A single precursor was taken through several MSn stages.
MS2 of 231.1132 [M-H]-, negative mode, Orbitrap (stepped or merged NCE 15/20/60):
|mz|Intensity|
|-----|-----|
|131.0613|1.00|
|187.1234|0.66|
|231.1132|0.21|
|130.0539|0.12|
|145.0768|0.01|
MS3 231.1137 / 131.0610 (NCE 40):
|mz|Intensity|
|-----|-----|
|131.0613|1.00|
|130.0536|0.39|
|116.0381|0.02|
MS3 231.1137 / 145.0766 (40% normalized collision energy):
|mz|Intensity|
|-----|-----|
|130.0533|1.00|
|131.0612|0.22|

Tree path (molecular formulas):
C13H15N2O2-, minus C5H8O2 gives C8H7N2-
C13H15N2O2-, minus C4H6O2 gives C9H9N2-
FORMULA	C13H16N2O2
SMILES	n1c(C)n(C(C(=O)O)C(C)C)c2ccccc12
